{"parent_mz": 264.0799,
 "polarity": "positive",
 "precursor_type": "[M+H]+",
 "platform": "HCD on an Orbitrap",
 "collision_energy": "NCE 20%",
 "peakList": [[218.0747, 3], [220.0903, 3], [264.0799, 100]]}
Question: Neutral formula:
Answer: C12H13N3O2S
Question: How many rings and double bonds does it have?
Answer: 8
Question: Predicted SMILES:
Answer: Cc1cc2c(N3CCCC3C(=O)O)ncnc2s1
